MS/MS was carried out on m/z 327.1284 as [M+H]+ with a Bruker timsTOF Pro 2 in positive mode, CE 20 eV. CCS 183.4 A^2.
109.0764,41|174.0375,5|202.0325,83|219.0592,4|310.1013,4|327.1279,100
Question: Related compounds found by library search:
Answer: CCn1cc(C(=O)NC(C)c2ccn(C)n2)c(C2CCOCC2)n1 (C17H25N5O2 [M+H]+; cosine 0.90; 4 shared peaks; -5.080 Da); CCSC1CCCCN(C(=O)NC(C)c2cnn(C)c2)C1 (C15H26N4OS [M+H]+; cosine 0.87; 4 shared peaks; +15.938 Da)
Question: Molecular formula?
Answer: C17H18N4OS
Question: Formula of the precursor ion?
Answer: C17H19N4OS+
Question: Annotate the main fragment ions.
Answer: 310.1013 C17H16N3OS+, 219.0592 C11H11N2OS+, 202.0325 C11H8NOS+, 174.0375 C10H8NS+, 109.0764 C6H9N2+
Question: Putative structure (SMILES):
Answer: Cn1nccc1CCNC(=O)c1cnc(Cc2ccccc2)s1
Question: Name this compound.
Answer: 2-benzyl-N-[2-(1-methyl-1H-pyrazol-5-yl)ethyl]-1,3-thiazole-5-carboxamide
